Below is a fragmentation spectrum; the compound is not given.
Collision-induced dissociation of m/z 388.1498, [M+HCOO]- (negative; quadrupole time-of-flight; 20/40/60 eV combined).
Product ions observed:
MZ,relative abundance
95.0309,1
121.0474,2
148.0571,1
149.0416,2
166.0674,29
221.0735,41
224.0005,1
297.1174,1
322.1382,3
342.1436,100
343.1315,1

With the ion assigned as [M+HCOO]-, the free molecule has mass 388.1498 - 44.9982 = 343.1516.
Candidates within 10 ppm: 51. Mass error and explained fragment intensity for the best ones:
C11H18FN9O3 -0.2 ppm, 100%
C16H20F3N3O2 +2.4 ppm, 99%
C16H23F2N3OS -4.1 ppm, 100%
Tie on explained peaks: C16H20F3N3O2 vs C11H18FN9O3. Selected C16H20F3N3O2 at +2.4 ppm, RDBE 7.
Candidate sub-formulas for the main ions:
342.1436 C16H19F3N3O2-, loss of formic acid from the adduct (CH2O2)
221.0735 C11H10FN2O2-, loss of C6H11F2NO2
166.0674 C9H9FNO-, loss of C8H12F2N2O3
The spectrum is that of 3-[(4,4-difluoropiperidine-1-carbonyl)amino]-2-[(4-fluorophenyl)methyl]propanamide, C16H20F3N3O2, SMILES NC(=O)C(CNC(=O)N1CCC(F)(F)CC1)Cc1ccc(F)cc1.
